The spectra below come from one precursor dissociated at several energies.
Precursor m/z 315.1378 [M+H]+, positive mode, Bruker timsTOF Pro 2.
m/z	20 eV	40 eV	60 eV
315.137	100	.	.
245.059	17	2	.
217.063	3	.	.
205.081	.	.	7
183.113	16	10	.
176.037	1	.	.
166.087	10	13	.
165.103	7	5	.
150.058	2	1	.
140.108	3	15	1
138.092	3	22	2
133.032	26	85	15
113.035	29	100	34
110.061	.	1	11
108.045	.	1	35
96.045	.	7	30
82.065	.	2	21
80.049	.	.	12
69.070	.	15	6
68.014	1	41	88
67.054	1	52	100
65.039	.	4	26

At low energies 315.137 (C14H23N2O4S+) dominates the spectrum; 67.054 (C5H7+) does so at high energies.
FRAGMENTS: 245.059 C9H13N2O4S+; 183.113 C9H15N2O2+; 166.087 C9H12NO2+; 140.108 C8H14NO+; 138.092 C8H12NO+; 133.032 C5H9O2S+; 113.035 C4H5N2O2+; 110.061 C6H8NO+
FORMULA: C14H22N2O4S
SMILES: CCC(CC)c1cc(C(=O)NC2CCS(=O)(=O)CC2)on1
